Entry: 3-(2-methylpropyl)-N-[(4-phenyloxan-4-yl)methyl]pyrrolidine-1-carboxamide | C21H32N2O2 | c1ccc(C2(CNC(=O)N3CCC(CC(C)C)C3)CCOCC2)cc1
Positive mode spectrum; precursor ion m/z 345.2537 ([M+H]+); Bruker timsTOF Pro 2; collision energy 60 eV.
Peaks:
**Major, over 30%** 69.071 / 84.081 / 91.055 / 98.061 / 98.097 / 109.102 / 112.076 / 112.113 / 126.128 / 128.063 / 128.144 / 129.071 / 154.123
**Moderate, 5 to 30%** 81.070 / 83.086 / 131.086
CCS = 190.2
